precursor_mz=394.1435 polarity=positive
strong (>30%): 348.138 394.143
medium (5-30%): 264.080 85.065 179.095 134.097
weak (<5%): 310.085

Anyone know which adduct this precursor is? [M+H]+. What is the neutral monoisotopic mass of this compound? 393.1358. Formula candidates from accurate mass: C18H23N3O5S (+1.0 ppm), C15H21F6NO4 (-3.2 ppm), C11H20FN9O4S (+4.9 ppm), C18H30Cl2NO2P (-7.4 ppm), C17H15F4N7 (+9.5 ppm); 131 CHNOPSFCl formulas within 10 ppm. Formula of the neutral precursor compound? C18H23N3O5S. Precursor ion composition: C18H24N3O5S+. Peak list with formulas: 348.138 C17H22N3O3S+, 264.080 C12H14N3O2S+, 179.095 C10H13NO2+, 134.097 C9H12N+, 85.065 C5H9O+. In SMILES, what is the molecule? CC(C)(C(=O)O)c1ccc(NS(=O)(=O)c2cnn(C3CCOCC3)c2)cc1. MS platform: Bruker timsTOF Pro 2. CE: 20 eV. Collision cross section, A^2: 188.1.
